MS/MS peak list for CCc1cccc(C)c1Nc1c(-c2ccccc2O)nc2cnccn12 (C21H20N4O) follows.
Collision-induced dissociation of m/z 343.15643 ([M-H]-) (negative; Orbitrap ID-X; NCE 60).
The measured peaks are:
93.03390 3 C6H5O-
94.04038 19
118.02914 42
171.05556 2
181.06368 6 C11H7N3-
197.05876 3
198.06631 100
208.05048 8 C12H6N3O-
209.05838 40 C12H7N3O-
210.06610 3 C12H8N3O-
224.06934 17 C12H8N4O-
248.10698 4
